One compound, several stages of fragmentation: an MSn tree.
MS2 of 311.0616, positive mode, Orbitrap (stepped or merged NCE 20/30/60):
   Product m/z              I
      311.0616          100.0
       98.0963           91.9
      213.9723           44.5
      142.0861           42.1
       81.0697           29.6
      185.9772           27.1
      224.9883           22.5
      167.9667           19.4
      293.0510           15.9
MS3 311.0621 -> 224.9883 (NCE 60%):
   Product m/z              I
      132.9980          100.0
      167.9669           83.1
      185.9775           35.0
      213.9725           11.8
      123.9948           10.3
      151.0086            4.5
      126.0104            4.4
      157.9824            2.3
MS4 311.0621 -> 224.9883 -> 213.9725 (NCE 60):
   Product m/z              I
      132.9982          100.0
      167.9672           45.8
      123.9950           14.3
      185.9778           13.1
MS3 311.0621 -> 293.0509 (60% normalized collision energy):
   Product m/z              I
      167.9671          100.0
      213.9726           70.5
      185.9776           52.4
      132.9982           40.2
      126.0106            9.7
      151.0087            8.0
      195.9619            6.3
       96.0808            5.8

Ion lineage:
C14H16ClN2O2S+ -(C5H10O)-> C9H6ClN2OS+
C14H16ClN2O2S+ -(H2O)-> C14H14ClN2OS+
Precursor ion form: [M+H]+. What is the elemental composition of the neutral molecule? C14H15ClN2O2S. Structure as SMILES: C(=O)(c1nc2cc(Cl)ccc2s1)N1CCC(CO)CC1.
